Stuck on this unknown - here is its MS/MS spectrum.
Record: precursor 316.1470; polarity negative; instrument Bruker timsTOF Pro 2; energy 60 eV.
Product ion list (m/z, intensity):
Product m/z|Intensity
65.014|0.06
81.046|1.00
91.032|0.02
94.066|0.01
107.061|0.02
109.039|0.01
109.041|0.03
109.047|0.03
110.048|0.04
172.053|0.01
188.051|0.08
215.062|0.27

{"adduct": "[M-H]-", "formula": "C17H20FN3O2", "rdbe": "9", "groups": "amide, benzene ring, pyrazole, aryl fluoride", "smiles": "Cc1cc(C(=O)N(Cc2cccc(F)c2)CC2CCCO2)[nH]n1"}
